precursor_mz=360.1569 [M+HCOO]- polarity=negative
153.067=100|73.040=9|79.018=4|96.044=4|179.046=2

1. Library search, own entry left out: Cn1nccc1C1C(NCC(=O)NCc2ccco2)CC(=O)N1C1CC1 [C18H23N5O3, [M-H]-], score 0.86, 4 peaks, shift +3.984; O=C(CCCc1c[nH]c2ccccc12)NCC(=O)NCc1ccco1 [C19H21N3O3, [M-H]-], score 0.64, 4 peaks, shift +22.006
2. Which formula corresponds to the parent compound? C17H21N3O3
3. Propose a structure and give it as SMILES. O=C(CNC(=O)NCc1ccc(CC)cc1)NCc1ccco1
4. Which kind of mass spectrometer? Bruker timsTOF Pro 2
5. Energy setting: 40 eV
6. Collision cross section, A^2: 188.9
